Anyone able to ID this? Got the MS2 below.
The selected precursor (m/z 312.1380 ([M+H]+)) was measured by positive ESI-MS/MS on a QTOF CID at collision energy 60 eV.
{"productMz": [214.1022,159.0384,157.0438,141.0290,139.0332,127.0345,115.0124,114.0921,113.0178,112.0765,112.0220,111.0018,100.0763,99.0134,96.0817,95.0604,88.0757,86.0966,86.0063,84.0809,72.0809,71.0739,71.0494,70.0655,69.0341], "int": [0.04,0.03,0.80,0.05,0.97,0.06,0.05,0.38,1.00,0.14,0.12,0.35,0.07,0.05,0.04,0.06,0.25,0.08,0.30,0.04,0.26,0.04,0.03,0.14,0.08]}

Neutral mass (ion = [M+H]+): 312.1380 - 1.0073 = 311.1307 Da.
Against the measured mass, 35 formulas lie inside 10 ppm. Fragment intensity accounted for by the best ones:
C14H21N3O3S +1.2 ppm, 98%
C12H23FNO5P +3.0 ppm, 88%
C8H22N7O2PS +4.5 ppm, 99%
C12H20F3N3OS +9.0 ppm, 100%
C10H17N9OS +9.8 ppm, 98%
Coverage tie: C14H21N3O3S and C12H20F3N3OS. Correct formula C14H21N3O3S, mass error +1.2 ppm, RDBE 6.
Here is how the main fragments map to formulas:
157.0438 C6H9N2OS+, loss of C8H13NO2
139.0332 C6H7N2S+, loss of C8H15NO3
114.0921 C6H12NO+, loss of C8H10N2O2S
113.0178 C4H5N2S+, loss of C10H17NO3
111.0018 C4H3N2S+, loss of C10H19NO3
The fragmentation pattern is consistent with CN1CCOC(CN(C(=O)C2CCOC2)c2nccs2)C1, formula C14H21N3O3S.
